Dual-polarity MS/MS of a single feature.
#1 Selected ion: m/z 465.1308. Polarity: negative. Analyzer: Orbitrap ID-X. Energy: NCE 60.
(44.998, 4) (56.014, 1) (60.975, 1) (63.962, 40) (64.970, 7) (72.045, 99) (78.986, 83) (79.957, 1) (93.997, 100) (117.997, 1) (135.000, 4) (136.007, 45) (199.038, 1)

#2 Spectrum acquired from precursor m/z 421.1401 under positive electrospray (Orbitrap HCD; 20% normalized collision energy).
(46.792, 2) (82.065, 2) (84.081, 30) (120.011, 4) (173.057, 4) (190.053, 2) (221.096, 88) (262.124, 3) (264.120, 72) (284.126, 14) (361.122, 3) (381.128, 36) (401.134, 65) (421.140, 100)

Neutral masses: 420.1326 from 465.1308 as [M+HCOO]-, 420.1328 from 421.1401 as [M+H]+.
{"formula": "C18H23F3N2O4S", "fragments": "from the [M+H]+ precursor, 401.134 C18H23F2N2O4S+, 381.128 C18H22FN2O4S+, 264.120 C15H16F2NO+, 221.096 C8H17N2O3S+, 84.081 C5H10N+", "smiles": "CNC(=O)CS(=O)(=O)C1CCN(C(=O)CCc2ccc(C(F)(F)F)cc2)CC1"}
